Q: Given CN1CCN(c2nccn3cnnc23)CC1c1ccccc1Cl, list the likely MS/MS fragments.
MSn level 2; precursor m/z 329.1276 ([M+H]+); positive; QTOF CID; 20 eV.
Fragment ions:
masses: [162.078, 329.128, 272.070, 194.073, 298.085, 168.058, 85.076]
heights: [100, 100, 27, 8, 5, 4, 2]
